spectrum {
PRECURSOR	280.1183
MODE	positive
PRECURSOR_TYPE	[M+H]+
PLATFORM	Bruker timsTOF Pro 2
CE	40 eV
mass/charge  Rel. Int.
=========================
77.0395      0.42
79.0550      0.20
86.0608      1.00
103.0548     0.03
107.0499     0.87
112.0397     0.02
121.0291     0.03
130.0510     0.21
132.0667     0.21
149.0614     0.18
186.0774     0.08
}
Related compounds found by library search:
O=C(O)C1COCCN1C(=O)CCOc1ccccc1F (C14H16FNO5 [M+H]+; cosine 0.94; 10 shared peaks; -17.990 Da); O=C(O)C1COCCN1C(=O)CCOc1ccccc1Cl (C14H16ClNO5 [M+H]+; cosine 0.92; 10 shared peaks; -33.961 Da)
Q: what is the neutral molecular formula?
C14H17NO5
Which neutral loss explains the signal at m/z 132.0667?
C9H8O2
Annotated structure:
O=C(O)C1COCCN1C(=O)CCOc1ccccc1
So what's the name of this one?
4-(3-phenoxypropanoyl)morpholine-3-carboxylic acid
